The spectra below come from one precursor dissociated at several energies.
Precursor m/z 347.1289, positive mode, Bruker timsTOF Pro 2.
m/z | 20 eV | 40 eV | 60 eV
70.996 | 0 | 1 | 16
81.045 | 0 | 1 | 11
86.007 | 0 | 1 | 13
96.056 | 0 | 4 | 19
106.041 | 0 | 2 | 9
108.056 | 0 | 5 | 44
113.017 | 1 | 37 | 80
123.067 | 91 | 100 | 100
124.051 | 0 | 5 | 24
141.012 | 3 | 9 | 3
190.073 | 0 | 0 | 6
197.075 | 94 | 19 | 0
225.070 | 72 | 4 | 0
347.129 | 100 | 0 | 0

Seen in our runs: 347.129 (C15H19N6O2S+) tops the low-energy scan, 123.067 (C5H7N4+) tops the high-energy scan.
adduct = [M+H]+
fragments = 197.075 C9H13N2OS+; 123.067 C5H7N4+; 113.017 C4H5N2S+; 86.007 C3H4NS+; 81.045 C4H5N2+
formula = C15H18N6O2S
smiles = s1cc(Cc2nc(-c3ccnn3C)no2)nc1NC(=O)C(C)(C)C
